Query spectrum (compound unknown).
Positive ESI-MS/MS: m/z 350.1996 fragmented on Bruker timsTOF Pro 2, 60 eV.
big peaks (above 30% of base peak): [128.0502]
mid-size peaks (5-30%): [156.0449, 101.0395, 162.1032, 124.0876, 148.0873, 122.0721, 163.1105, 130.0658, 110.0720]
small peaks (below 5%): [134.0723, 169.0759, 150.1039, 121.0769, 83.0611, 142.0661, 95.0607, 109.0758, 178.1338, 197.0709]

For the [M+H]+ case the neutral comes to 350.1996 - 1.0073 = 349.1923 Da.
10 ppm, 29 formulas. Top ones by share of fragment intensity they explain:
C18H28N3O2P +1.2 ppm, 99%
C17H24FN5O2 +2.6 ppm, 99%
C20H23N5O +5.9 ppm, 100%
Final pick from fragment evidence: C20H23N5O, at +5.9 ppm, RDBE 12.
Peak-by-peak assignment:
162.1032 C9H12N3+, loss of C11H12N2O
156.0449 C10H6NO+, loss of C10H18N4
148.0873 C8H10N3+, loss of C12H14N2O
130.0658 C9H8N+, loss of C11H16N4O
128.0502 C9H6N+, loss of C11H18N4O
124.0876 C6H10N3+, loss of C14H14N2O
122.0721 C6H8N3+, loss of C14H16N2O
Give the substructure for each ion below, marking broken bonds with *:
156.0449 *C(=O)c1cnc2ccccc2c1
130.0658 *c1cnc2ccccc2c1
128.0502 *c1cnc2ccccc2c1
Correct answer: Cc1cc(N2CCCC(NC(=O)c3cnc4ccccc4c3)C2)n(C)n1 with formula C20H23N5O
